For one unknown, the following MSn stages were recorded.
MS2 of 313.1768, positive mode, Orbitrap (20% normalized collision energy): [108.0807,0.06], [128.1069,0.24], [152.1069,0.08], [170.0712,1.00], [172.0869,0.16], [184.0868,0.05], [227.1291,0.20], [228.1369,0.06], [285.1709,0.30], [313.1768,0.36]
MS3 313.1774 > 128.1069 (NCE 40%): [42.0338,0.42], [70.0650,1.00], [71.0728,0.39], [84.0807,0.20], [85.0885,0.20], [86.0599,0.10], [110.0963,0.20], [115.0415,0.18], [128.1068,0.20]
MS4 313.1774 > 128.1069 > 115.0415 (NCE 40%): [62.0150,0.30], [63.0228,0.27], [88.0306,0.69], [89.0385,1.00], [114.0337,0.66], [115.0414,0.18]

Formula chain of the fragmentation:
C16H21N6O+ -(C9H7N5)-> C7H14NO+
1. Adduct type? [M+H]+
2. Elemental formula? C16H20N6O
3. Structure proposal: CC1CN(Cc2cn(-c3ccc4nc[nH]c4c3)nn2)CC(C)O1
